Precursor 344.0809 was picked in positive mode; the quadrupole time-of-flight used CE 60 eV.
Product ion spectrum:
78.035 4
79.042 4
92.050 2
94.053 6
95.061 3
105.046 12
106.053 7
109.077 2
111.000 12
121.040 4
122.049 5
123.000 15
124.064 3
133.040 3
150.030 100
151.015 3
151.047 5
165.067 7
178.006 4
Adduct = [M+H]+
Precursor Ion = C17H15ClN3O3+
Formula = C17H14ClN3O3
Smiles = COc1ncc(C)cc1NC(=O)c1cc(-c2cccc(Cl)c2)no1
